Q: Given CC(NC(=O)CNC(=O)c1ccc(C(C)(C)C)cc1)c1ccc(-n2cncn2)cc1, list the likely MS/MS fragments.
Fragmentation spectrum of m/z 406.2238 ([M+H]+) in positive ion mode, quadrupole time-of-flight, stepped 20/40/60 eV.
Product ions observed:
Strong: m/z 161.0968, 172.0877
Medium: m/z 91.0544, 118.0654, 145.0765, 146.0734, 189.1140, 218.1184
Weak: m/z 105.0701, 117.0576, 118.0780, 235.1442
